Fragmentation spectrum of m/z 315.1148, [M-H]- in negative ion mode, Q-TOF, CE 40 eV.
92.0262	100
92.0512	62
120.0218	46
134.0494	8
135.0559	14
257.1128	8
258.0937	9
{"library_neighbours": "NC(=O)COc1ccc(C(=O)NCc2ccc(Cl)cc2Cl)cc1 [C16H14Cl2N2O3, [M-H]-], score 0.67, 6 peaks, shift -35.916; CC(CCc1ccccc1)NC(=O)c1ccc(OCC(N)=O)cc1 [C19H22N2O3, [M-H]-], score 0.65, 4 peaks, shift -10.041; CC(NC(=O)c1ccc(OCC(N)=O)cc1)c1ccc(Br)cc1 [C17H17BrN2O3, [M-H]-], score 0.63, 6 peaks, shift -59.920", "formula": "C17H17FN2O3", "fragments": "258.0937 C15H13FNO2-; 120.0218 C7H4O2-; 92.0262 C6H4O-", "rdbe": "10", "smiles": "N(Cc1ccc(C)c(F)c1)C(=O)c1ccc(OCC(N)=O)cc1"}
